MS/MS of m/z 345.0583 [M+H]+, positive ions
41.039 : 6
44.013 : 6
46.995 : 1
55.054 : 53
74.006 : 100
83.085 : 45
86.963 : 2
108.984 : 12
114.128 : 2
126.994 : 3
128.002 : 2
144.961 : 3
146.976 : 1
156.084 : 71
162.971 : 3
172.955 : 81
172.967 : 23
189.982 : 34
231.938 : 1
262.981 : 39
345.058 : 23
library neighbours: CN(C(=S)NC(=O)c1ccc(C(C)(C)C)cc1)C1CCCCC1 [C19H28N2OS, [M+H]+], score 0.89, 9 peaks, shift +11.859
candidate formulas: C15H18Cl2N2OS (-1.9 ppm), C8H17ClF4N4S2 (-2.6 ppm), C12H18ClFO6S (+3.9 ppm); 61 CHNOPSFCl formulas within 5 ppm
formula: C15H18Cl2N2OS
smiles: CN(C(=S)NC(=O)c1ccc(Cl)cc1Cl)C1CCCCC1
instrument: Orbitrap ID-X, MSn scans merged into one pseudo-MS2
collision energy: stepped or merged NCE 15/20/40/60
